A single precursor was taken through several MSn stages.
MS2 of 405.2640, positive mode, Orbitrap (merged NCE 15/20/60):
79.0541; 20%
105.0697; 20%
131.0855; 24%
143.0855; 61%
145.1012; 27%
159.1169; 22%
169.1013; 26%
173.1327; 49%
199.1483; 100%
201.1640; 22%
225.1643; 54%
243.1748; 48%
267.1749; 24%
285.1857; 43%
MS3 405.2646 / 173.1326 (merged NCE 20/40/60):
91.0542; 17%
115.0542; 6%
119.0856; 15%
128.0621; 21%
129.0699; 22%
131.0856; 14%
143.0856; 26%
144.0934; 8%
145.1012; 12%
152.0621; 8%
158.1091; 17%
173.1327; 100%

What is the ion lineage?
C24H37O5+, minus C11H20O5 gives C13H17+
- Adduct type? [M+H]+
- Candidate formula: C24H36O5
- Assigned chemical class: Lactones / Delta valerolactones
- Biosynthesis-based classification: Polyketides / Cyclic polyketides / Monacolins and Monacolin derivatives
- Annotated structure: CCC(C)C(=O)OC1CC(C)C=C2C=CC(C)C(CCC3CC(O)CC(=O)O3)C21
- What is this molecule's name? lovastatin
